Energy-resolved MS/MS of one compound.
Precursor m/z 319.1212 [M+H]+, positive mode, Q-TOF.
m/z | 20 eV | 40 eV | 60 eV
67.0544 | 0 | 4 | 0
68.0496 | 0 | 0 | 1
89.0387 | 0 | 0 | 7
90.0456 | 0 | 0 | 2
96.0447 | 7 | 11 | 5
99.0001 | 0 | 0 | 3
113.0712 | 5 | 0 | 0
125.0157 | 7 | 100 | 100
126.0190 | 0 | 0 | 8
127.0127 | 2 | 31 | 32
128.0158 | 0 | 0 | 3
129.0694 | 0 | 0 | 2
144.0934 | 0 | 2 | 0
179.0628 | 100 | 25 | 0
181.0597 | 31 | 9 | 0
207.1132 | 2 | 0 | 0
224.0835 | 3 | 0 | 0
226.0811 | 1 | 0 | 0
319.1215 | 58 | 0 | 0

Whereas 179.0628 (C11H12Cl+) is the most intense fragment under gentle conditions, 125.0157 (C7H6Cl+) prevails under harsh ones.
{"formula": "C17H19ClN2O2", "smiles": "Cc1cc(CNC(=O)C2(c3ccc(Cl)cc3)CCCC2)on1"}
